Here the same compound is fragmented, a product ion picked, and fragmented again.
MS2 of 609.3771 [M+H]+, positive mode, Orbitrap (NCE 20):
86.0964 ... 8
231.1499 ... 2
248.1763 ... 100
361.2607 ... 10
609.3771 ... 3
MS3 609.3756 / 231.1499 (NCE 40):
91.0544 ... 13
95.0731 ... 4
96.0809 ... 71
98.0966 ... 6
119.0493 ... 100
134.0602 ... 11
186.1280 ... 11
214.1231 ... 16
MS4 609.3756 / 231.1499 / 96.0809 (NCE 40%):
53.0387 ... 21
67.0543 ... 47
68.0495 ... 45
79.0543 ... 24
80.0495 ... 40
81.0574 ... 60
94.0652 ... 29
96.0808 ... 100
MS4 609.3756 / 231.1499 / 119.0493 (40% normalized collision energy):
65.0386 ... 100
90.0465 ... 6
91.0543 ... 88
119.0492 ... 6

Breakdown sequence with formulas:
C33H49N6O5+, minus C19H30N4O4 gives C14H19N2O+, minus C8H9NO gives C6H10N+
C33H49N6O5+, minus C19H30N4O4 gives C14H19N2O+, minus C6H12N2 gives C8H7O+
Provide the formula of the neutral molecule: C33H48N6O5
Best-matching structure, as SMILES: CCC(C)C(NC(=O)C(CC1CCCCC1)NC(=O)c1ccno1)C(=O)NCc1cccc(C(=O)N2CCC(CN)CC2)c1
